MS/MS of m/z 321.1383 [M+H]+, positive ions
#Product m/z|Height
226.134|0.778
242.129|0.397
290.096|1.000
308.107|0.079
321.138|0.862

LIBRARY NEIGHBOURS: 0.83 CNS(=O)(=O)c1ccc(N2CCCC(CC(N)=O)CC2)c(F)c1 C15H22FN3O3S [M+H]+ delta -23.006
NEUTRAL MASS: 320.1307
CANDIDATE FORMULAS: C15H20N4O2S (+1.0 ppm), C17H18F2N2O2 (-8.2 ppm), C9H20ClF3N6O (-9.1 ppm); 48 CHNOPSFCl formulas within 10 ppm
FORMULA: C15H20N4O2S
FRAGMENTS: 290.096 C14H16N3O2S+; 226.134 C14H16N3+
GROUPS: aniline nitrogen, sulfonamide, benzene ring, piperidine, pyrazole
SMILES: CNS(=O)(=O)c1ccc(N2CCCC(c3ccn[nH]3)C2)cc1
INSTRUMENT: Bruker timsTOF Pro 2
COLLISION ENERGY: 20 eV
CCS: 178.1
